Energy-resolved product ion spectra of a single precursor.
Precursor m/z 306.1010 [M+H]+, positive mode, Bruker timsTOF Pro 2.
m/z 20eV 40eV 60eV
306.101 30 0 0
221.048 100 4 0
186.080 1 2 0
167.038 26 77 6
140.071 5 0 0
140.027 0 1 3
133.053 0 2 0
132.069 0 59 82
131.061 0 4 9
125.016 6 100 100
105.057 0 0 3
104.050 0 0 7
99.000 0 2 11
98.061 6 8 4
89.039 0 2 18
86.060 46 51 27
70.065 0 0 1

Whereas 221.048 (C11H10ClN2O+) is the most intense fragment under gentle conditions, 125.016 (C7H6Cl+) prevails under harsh ones.
fragments	221.048 C11H10ClN2O+; 167.038 C8H8ClN2+; 132.069 C8H8N2+; 125.016 C7H6Cl+; 89.039 C7H5+; 86.060 C4H8NO+
formula	C15H16ClN3O2
smiles	O=C1CCCN1CCc1nc(Cc2cccc(Cl)c2)no1
name	1-(2-{3-[(3-chlorophenyl)methyl]-1,2,4-oxadiazol-5-yl}ethyl)pyrrolidin-2-one
